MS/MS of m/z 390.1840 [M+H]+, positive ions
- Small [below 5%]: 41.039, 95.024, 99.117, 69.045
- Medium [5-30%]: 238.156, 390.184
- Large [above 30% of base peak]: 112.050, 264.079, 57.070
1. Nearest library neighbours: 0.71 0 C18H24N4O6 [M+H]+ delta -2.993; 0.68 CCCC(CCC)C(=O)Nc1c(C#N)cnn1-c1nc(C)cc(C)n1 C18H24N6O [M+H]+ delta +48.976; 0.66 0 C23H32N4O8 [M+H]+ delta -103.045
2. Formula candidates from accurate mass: C12H31N5O5S2 (+0.2 ppm), C15H28ClN7OS (+0.7 ppm), C17H25F2N3O5 (+1.3 ppm), C15H30F3N3OS2 (-3.9 ppm), C20H24FN3O4 (+4.2 ppm); 45 CHNOPSFCl formulas within 5 ppm
3. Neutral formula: C17H25F2N3O5
4. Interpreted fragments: 264.079 C9H12F2N3O4+, 238.156 C12H20N3O2+, 112.050 C4H6N3O+, 57.070 C4H9+
5. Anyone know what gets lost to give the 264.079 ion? C8H14O
6. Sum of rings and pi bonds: 6
7. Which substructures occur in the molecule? amide, alcohol, pyrimidine
8. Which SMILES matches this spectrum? CCCC(CCC)C(=O)Nc1ccn(C2OC(CO)C(O)C2(F)F)c(=O)n1
9. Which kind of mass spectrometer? Orbitrap ID-X
10. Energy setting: NCE 20/30/60 merged
